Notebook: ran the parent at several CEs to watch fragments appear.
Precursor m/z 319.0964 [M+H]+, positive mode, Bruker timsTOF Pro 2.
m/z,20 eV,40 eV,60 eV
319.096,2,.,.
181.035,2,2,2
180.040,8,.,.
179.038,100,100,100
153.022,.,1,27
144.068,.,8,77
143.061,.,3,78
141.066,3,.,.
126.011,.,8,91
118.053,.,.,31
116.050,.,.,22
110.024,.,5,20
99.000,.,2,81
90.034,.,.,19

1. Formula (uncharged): C15H15ClN4O2
2. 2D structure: Cc1nc(C(=O)N(C)C(C)c2nc3cc(Cl)ccc3[nH]2)co1
